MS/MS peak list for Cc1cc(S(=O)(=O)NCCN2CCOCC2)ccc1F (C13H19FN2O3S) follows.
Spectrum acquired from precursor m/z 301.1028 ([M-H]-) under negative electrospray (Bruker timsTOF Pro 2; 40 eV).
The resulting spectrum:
strong (>30%): 173.008 [C7H6FO2S-]
medium (5-30%): 109.047 [C7H6F-] 124.057 188.019 [C7H7FNO2S-] 301.102 [C13H18FN2O3S-]
weak (<5%): 63.962 [O2S-] 271.095 [C12H16FN2O2S-]
